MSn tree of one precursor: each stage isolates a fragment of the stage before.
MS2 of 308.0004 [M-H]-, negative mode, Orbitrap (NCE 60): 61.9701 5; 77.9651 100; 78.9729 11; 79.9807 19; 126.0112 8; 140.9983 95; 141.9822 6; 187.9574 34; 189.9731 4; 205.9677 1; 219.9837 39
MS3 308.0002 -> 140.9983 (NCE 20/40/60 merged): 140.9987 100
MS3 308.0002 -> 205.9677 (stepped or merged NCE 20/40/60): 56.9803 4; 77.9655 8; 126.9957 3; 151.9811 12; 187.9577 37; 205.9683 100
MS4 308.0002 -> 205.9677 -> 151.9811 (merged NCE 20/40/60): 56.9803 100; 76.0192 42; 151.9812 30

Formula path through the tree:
C10H11ClNO6S- -(C4H6O3)-> C6H5ClNO3S- -(ClH3O)-> C6H2NO2S-
Q: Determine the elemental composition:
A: C10H12ClNO6S
Q: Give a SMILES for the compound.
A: COc1cc(Cl)ccc1S(=O)(=O)NCC(O)C(=O)O
